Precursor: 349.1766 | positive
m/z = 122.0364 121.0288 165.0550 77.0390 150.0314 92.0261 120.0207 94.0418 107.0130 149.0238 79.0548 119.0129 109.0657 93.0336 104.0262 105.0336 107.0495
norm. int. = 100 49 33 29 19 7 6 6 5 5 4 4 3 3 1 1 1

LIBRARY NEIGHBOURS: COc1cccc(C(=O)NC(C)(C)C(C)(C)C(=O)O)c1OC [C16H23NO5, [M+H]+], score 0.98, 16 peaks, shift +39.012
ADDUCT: [M+H]+
NEUTRAL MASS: 348.1685
CANDIDATE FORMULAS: C15H25FN2O6 (-1.0 ppm), C24H22F2 (+1.1 ppm), C9H26FN6O5P (+2.0 ppm), C18H24N2O5 (+2.3 ppm), C13H28Cl2F2N4 (+9.8 ppm); 53 CHNOPSFCl formulas within 10 ppm
FORMULA: C18H24N2O5
DIAGNOSTIC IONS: 77.0390 = phenyl
GROUPS: amide; methoxy; benzene ring; piperazine
SMILES: COc1cccc(C(=O)N2CCN(C(=O)C3CCOC3)CC2)c1OC
INSTRUMENT: Bruker timsTOF Pro 2
COLLISION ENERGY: 60 eV
CCS: 183.7
